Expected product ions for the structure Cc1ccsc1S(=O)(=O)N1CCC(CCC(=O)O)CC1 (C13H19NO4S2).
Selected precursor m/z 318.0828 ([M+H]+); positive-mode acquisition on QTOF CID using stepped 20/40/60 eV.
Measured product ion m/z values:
minor:
85.090 112.112 122.097 282.063
moderate:
82.066 84.082 85.011 97.011 98.097 111.105 113.006 138.092 139.100 140.107 154.087 156.102 236.111 318.083
major:
160.973 300.073
CCS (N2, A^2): 167.5
